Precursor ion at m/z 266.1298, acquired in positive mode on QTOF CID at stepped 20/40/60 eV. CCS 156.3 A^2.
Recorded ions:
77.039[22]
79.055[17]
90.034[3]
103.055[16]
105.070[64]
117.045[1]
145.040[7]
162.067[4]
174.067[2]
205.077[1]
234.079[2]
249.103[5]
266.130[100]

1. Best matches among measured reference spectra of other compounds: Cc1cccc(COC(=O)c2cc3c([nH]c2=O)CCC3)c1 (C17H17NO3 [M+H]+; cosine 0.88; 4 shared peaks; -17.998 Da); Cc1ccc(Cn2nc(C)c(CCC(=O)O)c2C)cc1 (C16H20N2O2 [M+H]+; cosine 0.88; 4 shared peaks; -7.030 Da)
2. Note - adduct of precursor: [M+H]+
3. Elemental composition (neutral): C16H15N3O
4. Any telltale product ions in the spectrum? 77.039 = phenyl
5. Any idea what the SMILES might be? O=c1[nH]c(NCCc2ccccc2)nc2ccccc12
